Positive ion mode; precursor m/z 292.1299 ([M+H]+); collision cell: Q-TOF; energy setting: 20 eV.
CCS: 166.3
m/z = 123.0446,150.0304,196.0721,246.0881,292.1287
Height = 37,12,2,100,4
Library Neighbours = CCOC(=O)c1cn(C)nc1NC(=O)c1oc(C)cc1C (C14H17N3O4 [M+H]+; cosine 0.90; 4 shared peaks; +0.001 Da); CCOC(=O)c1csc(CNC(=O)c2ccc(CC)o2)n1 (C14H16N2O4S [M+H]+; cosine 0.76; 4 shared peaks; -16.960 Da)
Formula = C14H17N3O4
Neutral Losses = C2H6O (ethanol) to 246.0881
Smiles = CCOC(=O)c1cn(C)nc1NC(=O)c1ccc(CC)o1
